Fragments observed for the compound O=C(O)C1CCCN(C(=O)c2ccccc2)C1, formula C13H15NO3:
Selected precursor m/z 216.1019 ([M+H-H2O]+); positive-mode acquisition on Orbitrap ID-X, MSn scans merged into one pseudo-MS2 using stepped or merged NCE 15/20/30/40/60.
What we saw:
strong (>30%): 130.065 216.102
medium (5-30%): 43.018 45.033 77.038 95.049 103.054
